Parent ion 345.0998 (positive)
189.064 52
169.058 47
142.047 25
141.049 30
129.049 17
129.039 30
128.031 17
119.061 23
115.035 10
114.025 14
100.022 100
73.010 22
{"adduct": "[M+H]+", "candidate_formulas": "C14H15F3N4OS (+1.9 ppm), C13H20ClF3N2OS (-3.4 ppm), C11H22ClN2O6P (+6.2 ppm), C9H18F2N6O2S2 (+7.1 ppm), C10H17F5O7 (+8.9 ppm); 92 CHNOPSFCl formulas within 10 ppm", "formula": "C14H15F3N4OS", "fragments": "189.064 C8H8F3N2+, 169.058 C8H7F2N2+, 141.049 C6H9N2S+, 119.061 C7H7N2+, 114.025 C4H6N2S+, 100.022 C4H6NS+", "smiles": "Cc1csc(N(C)C(=O)Cn2nc(C(F)(F)F)c3c2CCC3)n1", "instrument": "Bruker timsTOF Pro 2", "collision_energy": "60 eV", "ccs": "169.8"}
